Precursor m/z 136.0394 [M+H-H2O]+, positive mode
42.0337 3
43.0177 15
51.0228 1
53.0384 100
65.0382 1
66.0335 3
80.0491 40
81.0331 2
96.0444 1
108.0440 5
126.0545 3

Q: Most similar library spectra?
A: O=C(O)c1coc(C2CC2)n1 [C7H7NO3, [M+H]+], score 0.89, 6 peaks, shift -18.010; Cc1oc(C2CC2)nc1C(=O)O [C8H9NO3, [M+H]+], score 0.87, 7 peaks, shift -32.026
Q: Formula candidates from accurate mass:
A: C7H7NO3 (+0.6 ppm), C5H9F2NS (+2.0 ppm)
Q: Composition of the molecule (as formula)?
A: C7H7NO3
Q: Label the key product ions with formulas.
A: 108.0440 C6H6NO+, 80.0491 C5H6N+, 66.0335 C4H4N+
Q: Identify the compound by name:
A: 2-Hydroxy-6-methylnicotinic acid
Q: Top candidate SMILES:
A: Cc1ccc(C(=O)O)c(=O)[nH]1
Q: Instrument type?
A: Orbitrap ID-X
Q: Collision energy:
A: NCE 45%
